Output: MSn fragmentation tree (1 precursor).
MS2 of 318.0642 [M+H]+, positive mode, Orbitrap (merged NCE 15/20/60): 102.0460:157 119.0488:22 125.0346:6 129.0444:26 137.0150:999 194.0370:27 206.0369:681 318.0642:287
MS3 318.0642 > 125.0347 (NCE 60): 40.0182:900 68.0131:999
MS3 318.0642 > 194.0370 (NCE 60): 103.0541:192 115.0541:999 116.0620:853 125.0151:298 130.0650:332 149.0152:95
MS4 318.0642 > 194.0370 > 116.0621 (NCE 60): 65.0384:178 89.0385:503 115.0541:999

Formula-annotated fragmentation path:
C15H13ClN3O3+ -(C10H8ClNO)-> C5H5N2O2+
C15H13ClN3O3+ -(C5H4N2O2)-> C10H9ClNO+
formula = C15H12ClN3O3
smiles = Cc1nc(CNC(=O)c2cnco2)oc1-c1ccc(Cl)cc1
